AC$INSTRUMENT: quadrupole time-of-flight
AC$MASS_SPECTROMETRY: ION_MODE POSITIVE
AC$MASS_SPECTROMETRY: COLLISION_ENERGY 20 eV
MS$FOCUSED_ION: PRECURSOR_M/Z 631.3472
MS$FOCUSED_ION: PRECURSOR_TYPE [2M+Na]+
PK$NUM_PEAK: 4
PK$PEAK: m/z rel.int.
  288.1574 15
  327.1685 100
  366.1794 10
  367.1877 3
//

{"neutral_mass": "304.1787", "formula": "C17H24N2O3", "name": "3-cyclopropyl-N-[(4-methoxy-3-methylphenyl)methyl]morpholine-4-carboxamide", "smiles": "COc1ccc(CNC(=O)N2CCOCC2C2CC2)cc1C"}
